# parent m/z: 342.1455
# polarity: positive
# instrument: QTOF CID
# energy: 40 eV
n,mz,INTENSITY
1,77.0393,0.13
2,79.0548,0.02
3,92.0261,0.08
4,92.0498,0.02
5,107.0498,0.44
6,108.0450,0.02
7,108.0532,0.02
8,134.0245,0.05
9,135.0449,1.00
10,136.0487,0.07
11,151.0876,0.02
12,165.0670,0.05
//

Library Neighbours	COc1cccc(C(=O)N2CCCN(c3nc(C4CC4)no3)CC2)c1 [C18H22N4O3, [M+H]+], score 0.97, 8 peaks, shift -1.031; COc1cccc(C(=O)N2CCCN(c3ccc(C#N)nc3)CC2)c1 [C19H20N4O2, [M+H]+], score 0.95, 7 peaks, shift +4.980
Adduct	[M+H]+
Neutral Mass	341.1376
Formula	C18H19N3O4
Fragments	135.0449 C8H7O2+; 107.0498 C7H7O+; 77.0393 C6H5+
Diagnostic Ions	135.0449 = methylenedioxybenzyl or methoxybenzoyl, 77.0393 = phenyl
Name	5-[2-(3-methoxybenzoyl)-2-azabicyclo[2.1.1]hexan-5-yl]-N-methyl-1,3-oxazole-4-carboxamide
Smiles	CNC(=O)c1ncoc1C1C2CC1N(C(=O)c1cccc(OC)c1)C2
